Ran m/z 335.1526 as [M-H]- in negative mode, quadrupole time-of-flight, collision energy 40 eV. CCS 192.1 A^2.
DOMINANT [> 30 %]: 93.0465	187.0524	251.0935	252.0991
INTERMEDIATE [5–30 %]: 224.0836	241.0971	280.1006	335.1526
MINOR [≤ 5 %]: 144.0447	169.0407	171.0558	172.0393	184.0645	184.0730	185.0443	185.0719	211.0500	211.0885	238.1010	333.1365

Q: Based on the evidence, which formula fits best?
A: C19H20N4O2
Q: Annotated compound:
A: 4-amino-N-[1-(cyclopropylmethyl)-2-oxo-1,2,3,4-tetrahydroquinolin-6-yl]pyridine-2-carboxamide
Q: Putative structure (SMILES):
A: Nc1ccnc(C(=O)Nc2ccc3c(c2)CCC(=O)N3CC2CC2)c1
